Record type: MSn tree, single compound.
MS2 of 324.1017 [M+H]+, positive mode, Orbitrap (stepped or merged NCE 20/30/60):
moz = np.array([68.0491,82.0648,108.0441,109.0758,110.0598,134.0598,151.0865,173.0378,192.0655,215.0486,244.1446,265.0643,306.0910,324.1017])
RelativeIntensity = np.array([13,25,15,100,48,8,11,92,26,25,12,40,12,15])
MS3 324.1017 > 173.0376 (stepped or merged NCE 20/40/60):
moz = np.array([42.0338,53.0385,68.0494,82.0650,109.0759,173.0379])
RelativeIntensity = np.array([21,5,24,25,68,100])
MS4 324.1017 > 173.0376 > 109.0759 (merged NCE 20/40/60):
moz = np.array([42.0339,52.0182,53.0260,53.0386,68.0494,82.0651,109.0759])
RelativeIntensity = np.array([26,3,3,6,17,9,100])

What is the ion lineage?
C14H18N3O4S+ -(C8H9NO2)-> C6H9N2O2S+ -(O2S)-> C6H9N2+
So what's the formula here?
C14H17N3O4S
Structure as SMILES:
CC1=NS(=O)(=O)NC(C)=C1CCC(=O)Nc1ccc(O)cc1
